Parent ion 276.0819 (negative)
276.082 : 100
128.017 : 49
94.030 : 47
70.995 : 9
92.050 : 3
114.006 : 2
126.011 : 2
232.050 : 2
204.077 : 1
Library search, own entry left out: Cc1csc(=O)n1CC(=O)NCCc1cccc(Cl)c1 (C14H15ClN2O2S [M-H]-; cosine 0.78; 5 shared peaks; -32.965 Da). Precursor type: [M-H]-. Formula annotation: C13H15N3O2S. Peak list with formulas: 128.017 C5H6NOS-; 92.050 C6H6N-. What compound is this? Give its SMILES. Cc1csc(=O)n1CC(=O)NCCc1cccnc1. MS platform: Bruker timsTOF Pro 2. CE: 20/40/60 eV combined. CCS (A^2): 159.0.
